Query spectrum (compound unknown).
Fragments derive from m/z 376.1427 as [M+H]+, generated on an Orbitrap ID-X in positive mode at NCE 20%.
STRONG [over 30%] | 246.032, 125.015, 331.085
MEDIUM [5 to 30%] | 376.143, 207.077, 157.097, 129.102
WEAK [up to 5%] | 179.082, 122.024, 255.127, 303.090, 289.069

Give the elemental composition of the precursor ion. C19H23ClN3O3+
Interpreted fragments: 331.085 C17H16ClN2O3+; 246.032 C13H9ClNO2+; 207.077 C10H11N2O3+; 157.097 C7H13N2O2+; 125.015 C7H6Cl+
What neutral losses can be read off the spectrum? C2H7N (dimethylamine or ethylamine) to 331.085
Can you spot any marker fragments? 125.015 = chlorobenzyl
Empirical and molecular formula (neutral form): C19H22ClN3O3
Which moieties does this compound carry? amide; benzene ring; pyridine; aryl chloride
Tentative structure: CCN(CC(=O)N(C)C)C(=O)c1ccc(=O)n(Cc2ccccc2Cl)c1
